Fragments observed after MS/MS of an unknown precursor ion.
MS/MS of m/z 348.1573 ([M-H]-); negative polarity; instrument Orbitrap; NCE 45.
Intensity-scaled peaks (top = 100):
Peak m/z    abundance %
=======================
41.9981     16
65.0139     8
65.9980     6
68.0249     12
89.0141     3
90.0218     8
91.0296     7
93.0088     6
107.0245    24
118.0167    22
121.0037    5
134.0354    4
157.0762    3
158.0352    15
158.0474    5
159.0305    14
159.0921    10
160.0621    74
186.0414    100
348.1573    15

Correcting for [M-H]-, the parent compound comes out at 348.1573 + 1.0073 = 349.1646 Da.
Note: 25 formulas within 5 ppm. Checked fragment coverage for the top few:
C18H19N7O -1.5 ppm, 99%
C15H28FN3OS2 -3.5 ppm, 60%
C13H27F3NO4P +4.6 ppm, 62%
C15H20FN7O2 -4.8 ppm, 100%
Rather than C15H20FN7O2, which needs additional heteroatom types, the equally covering C18H19N7O is selected (-1.5 ppm, RDBE 13).
Here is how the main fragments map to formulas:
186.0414 C8H4N5O-, loss of C10H14N2
160.0621 C7H6N5-, loss of C11H12N2O
159.0921 C10H11N2-, loss of C8H7N5O
68.0249 C2H2N3-, loss of C16H16N4O
41.9981 CNO-, loss of C17H18N6; cyanate
Fragment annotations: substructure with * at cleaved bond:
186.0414 *C(=O)Nc1ccc(-n2nccn2)nc1
160.0621 *Nc1ccc(-n2nccn2)nc1
159.0921 *N1CCC(c2cccnc2)CC1
68.0249 *n1nccn1
Compound: O=C(Nc1ccc(-n2nccn2)nc1)N1CCC(c2cccnc2)CC1; Formula: C18H19N7O
